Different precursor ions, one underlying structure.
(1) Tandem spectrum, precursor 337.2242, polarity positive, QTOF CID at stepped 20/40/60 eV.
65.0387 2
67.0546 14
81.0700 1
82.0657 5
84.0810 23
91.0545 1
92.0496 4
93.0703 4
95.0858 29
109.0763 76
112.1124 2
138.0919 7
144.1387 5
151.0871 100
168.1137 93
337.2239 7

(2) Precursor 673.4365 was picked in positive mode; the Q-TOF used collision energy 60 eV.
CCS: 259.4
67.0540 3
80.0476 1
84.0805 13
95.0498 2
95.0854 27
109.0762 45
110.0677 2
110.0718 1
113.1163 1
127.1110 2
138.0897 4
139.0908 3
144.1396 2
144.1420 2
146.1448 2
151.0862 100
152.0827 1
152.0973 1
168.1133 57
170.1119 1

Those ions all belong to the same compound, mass 336.2169 from 337.2242 as [M+H]+, 336.2146 from 673.4365 as [2M+H]+.
1. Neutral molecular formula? C17H28N4O3
2. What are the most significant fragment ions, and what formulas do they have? from the [M+H]+ precursor, 168.1137 C8H14N3O+, 151.0871 C8H11N2O+, 109.0763 C6H9N2+, 95.0858 C7H11+, 84.0810 C5H10N+
3. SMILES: COCCC1(CNC(=O)NC2(c3noc(C)n3)CCCC2)CCC1
4. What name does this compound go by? 3-{[1-(2-methoxyethyl)cyclobutyl]methyl}-1-[1-(5-methyl-1,2,4-oxadiazol-3-yl)cyclopentyl]urea
